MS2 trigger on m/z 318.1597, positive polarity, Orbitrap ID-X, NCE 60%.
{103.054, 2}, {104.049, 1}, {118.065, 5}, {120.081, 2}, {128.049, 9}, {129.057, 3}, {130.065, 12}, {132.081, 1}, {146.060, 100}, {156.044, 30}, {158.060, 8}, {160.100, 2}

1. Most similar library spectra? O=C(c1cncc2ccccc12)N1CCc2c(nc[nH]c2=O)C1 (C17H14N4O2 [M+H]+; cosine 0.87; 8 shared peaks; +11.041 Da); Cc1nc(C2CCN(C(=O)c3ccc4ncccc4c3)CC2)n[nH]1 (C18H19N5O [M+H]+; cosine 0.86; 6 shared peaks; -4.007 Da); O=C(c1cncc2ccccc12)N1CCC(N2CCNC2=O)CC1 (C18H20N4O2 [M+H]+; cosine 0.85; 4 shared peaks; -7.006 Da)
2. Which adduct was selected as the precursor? [M+H]+
3. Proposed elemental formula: C20H19N3O
4. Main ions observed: 156.044 C10H6NO+, 146.060 C9H8NO+, 130.065 C9H8N+
5. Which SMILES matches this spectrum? c1cccc2cncc(C(=O)N3CCN(c4ccccc4)CC3)c12
